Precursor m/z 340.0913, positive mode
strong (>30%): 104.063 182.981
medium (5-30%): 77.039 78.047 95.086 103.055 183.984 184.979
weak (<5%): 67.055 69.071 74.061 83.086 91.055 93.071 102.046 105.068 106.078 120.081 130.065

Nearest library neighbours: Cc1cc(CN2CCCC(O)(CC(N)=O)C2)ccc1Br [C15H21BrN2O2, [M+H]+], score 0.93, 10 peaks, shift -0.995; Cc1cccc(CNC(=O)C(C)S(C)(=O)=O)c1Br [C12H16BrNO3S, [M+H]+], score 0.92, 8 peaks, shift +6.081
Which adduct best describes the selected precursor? [M+H]+
If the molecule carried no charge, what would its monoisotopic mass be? 339.0834
What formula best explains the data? C16H22BrNO2
Give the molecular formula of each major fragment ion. 182.981 C8H8Br+; 104.063 C8H8+; 103.055 C8H7+; 95.086 C7H11+; 91.055 C7H7+; 78.047 C6H6+; 77.039 C6H5+; 74.061 C3H8NO+
Is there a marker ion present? 91.055 = benzyl/tropylium; 77.039 = phenyl
Substructures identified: amide, benzene ring, aryl bromide
Canonical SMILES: c1(CC(=O)NC2CCOC(C)(C)C2)ccc(C)cc1Br
Which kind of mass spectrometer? Bruker timsTOF Pro 2
Collision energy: 60 eV
CCS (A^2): 169.8
